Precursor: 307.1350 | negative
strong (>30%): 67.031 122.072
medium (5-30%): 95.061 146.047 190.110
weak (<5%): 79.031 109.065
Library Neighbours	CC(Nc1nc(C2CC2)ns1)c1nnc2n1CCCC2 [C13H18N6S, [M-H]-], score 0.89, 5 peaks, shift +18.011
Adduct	[M-H]-
Candidate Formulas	C13H20N6OS (+1.1 ppm), C12H22ClFN4O2 (+2.4 ppm), C12H25ClN4OS (-4.8 ppm), C15H18F2N4O (-8.4 ppm); 33 CHNOPSFCl formulas within 10 ppm
Formula	C13H20N6OS
Precursor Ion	C13H19N6OS-
Smiles	COC(C)c1nsc(NC(C)c2nnc3n2CCCC3)n1
Instrument	Bruker timsTOF Pro 2
Collision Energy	60 eV
Ccs	175.6
